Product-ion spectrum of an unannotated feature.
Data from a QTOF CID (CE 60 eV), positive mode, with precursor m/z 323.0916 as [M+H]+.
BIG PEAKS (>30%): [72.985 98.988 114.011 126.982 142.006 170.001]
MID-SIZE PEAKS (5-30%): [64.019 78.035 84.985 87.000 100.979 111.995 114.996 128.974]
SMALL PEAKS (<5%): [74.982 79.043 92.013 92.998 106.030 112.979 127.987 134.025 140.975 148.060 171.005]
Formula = C14H15ClN4O3
Smiles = COc1ncc(C(=O)N2CCC(c3nc(C)no3)C2)cc1Cl
